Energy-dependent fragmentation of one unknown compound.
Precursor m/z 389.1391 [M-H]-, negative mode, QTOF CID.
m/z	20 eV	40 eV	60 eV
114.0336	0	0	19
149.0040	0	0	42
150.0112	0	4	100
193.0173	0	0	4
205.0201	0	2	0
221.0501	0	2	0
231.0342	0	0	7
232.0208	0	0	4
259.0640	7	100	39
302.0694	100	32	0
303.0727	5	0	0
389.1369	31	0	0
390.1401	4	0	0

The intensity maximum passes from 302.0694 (C15H13ClN3O2-) at low energy to 150.0112 (C8H5ClN-) at high energy.
Fragments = 302.0694 C15H13ClN3O2-; 259.0640 C14H12ClN2O-; 150.0112 C8H5ClN-; 149.0040 C8H4ClN-; 114.0336 C8H4N-
Formula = C19H23ClN4O3
Smiles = O=C(NC1CCN(C(=O)c2cc3ccc(Cl)cc3[nH]2)CC1)N1CCOCC1
